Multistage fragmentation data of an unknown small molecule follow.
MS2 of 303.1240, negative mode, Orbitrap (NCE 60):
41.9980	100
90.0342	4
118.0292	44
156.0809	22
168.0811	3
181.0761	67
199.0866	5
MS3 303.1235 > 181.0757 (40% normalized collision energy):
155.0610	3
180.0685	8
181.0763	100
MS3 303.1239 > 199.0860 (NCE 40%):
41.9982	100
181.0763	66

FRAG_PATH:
C18H15N4O- -(C6H6N2O)-> C12H9N2-
Q: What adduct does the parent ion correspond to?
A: [M-H]-
Q: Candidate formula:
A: C18H16N4O
Q: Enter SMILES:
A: c1cc2nc(C)c(C(=O)NN=Cc3cccnc3)cc2cc1C
